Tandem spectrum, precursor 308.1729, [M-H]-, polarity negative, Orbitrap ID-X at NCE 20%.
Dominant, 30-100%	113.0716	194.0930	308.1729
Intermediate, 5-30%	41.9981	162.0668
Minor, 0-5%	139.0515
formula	C14H23N5O3
fragments	194.0930 C9H12N3O2-; 113.0716 C5H9N2O-; 41.9981 CNO-
smiles	COCCn1nc(C)c(NC(=O)N2CCNC(=O)C2C)c1C
